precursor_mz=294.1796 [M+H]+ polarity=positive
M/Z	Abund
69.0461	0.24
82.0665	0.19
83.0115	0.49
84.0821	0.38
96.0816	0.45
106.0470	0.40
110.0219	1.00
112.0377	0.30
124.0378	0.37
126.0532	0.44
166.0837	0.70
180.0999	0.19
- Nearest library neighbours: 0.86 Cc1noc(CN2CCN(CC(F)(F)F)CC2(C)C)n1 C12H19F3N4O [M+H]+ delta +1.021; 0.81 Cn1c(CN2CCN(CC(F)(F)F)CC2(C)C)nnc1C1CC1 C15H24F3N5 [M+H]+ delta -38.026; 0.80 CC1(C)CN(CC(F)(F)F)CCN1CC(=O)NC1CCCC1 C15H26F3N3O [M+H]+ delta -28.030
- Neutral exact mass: 293.1715
- Possible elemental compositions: C10H24ClN7O (-2.6 ppm), C13H22F3N3O (+2.8 ppm), C15H23N3O3 (-5.5 ppm), C6H19F4N9 (+8.1 ppm), C10H23N5O5 (+8.2 ppm); 14 CHNOPSFCl formulas within 10 ppm
- Which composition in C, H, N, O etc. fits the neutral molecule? C13H22F3N3O
- Detected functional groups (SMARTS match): amide; tertiary amine; piperazine; trifluoromethyl
- Top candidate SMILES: CC1(C)CN(CC(F)(F)F)CCN1CC(=O)NC1CC1
- Instrument: Bruker timsTOF Pro 2
- Collision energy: 60 eV
- CCS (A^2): 165.5
